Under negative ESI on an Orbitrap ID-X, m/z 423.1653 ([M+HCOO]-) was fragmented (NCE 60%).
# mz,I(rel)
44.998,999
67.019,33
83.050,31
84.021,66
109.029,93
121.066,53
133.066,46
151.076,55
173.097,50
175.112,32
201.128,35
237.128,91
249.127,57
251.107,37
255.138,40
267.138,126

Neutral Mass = 378.1679
Precursor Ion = C21H27O9-
Fragments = 267.138 C18H19O2-; 173.097 C12H13O-; 151.076 C9H11O2-; 133.066 C9H9O-; 121.066 C8H9O-; 109.029 C6H5O2-; 84.021 C4H4O2-; 44.998 CHO2-
Formula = C20H26O7
Rdbe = 8
Class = Gamma butyrolactones
Groups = lactone, alcohol, furan
Smiles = C12C(O)CCC3(O)COC(CC(C)C14CC(c1ccoc1)OC4=O)C23CO
